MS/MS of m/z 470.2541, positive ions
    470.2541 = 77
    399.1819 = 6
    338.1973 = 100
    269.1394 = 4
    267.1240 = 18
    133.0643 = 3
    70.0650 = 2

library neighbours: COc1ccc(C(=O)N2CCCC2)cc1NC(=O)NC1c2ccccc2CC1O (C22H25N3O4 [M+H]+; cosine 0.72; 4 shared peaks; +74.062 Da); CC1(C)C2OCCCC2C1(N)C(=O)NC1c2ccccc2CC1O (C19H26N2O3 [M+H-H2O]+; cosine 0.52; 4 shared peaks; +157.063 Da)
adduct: [M+H]+
candidate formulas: C19H37ClFN5O5 (+0.2 ppm), C28H31N5O2 (-2.0 ppm), C22H35F4NO5 (+3.6 ppm), C19H40ClN5O4S (-4.5 ppm); 55 CHNOPSFCl formulas within 5 ppm
formula: C28H31N5O2
class: Organoheterocyclic compounds > Pyrrolopyrimidines
smiles: CC1(C)C(=O)N(C2CCc3c(O)cccc32)c2nc(Nc3cccc(CN4CCCC4)c3)ncc21
instrument: Orbitrap ID-X
collision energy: NCE 20%
